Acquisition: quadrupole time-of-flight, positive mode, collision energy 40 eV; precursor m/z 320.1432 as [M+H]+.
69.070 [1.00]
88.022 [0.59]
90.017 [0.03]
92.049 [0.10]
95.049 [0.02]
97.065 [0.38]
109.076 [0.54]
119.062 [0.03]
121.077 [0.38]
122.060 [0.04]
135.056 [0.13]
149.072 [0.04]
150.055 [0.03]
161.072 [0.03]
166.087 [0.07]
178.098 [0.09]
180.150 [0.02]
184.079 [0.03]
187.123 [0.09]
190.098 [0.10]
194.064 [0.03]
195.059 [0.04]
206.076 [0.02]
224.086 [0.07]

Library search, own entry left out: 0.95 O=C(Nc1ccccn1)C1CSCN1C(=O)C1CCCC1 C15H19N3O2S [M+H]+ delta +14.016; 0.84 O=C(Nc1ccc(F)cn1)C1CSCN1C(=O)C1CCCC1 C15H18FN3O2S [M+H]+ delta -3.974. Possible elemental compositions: C9H21N9S2 (-0.7 ppm), C16H21N3O2S (+1.5 ppm), C13H19F6NO (-3.6 ppm), C9H24ClFN5O2P (+6.0 ppm), C18H22ClNO2 (+6.3 ppm); 42 CHNOPSFCl formulas within 10 ppm. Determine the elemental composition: C16H21N3O2S. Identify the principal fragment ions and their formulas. 121.077 C7H9N2+, 109.076 C6H9N2+, 97.065 C6H9O+, 88.022 C3H6NS+, 69.070 C5H9+. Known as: 3-cyclopentanecarbonyl-N-(6-methylpyridin-2-yl)-1,3-thiazolidine-4-carboxamide. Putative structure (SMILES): Cc1cccc(NC(=O)C2CSCN2C(=O)C2CCCC2)n1.
